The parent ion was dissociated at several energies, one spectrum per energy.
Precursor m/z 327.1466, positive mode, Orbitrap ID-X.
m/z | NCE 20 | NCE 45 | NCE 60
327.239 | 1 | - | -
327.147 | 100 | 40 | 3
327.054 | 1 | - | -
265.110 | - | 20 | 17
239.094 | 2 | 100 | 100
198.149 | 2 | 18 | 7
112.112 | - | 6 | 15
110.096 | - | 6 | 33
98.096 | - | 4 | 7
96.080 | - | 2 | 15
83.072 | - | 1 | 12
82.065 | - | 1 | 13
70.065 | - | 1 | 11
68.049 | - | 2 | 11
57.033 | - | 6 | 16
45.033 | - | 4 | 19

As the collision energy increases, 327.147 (C16H24ClN2O3+) gives way to 239.094 (C12H16ClN2O+) as the dominant ion.
- What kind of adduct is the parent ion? [M+H]+
- Label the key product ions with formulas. 265.110 C14H18ClN2O+; 239.094 C12H16ClN2O+; 198.149 C11H20NO2+; 112.112 C7H14N+; 110.096 C7H12N+; 96.080 C6H10N+; 83.072 C5H9N+; 82.065 C5H8N+
- Give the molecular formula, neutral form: C16H23ClN2O3
- Give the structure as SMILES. Clc1cnccc1OCC1CCN(CC2COCCO2)CC1
